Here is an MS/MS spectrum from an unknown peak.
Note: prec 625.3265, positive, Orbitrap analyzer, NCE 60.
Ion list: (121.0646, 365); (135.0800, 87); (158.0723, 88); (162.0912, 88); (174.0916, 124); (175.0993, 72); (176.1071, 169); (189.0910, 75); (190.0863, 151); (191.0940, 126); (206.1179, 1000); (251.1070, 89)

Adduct [M+H]+ -> M = 625.3265 - 1.0073 = 624.3192 Da
Searched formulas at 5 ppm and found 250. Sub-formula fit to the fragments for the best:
C30H48N4O8S -0.1 ppm, 100%
C33H45ClN6O4 +0.2 ppm, 100%
C28H42F2N8O6 -0.5 ppm, 100%
C32H45N6O5P +0.5 ppm, 100%
C38H44N2O6 -1.1 ppm, 100%
Tie-break: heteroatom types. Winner C38H44N2O6 (-1.1 ppm, RDBE 18); runner-up C30H48N4O8S needs more element kinds.
Can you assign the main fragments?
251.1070 C17H15O2+, loss of C21H30N2O4
206.1179 C12H16NO2+, loss of C26H29NO4
191.0940 C11H13NO2+, loss of C27H32NO4
190.0863 C11H12NO2+, loss of C27H33NO4
176.1071 C11H14NO+, loss of C27H31NO5
174.0916 C11H12NO+, loss of C27H33NO5
121.0646 C8H9O+, loss of C30H36N2O5; methoxybenzyl
Which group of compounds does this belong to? Isoquinolines and derivatives / Benzylisoquinolines
Primary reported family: Nelumbonaceae
Here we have Neferine, C38H44N2O6, whose SMILES is COc1ccc(CC2c3cc(Oc4cc(CC5c6cc(OC)c(OC)cc6CCN5C)ccc4O)c(OC)cc3CCN2C)cc1.
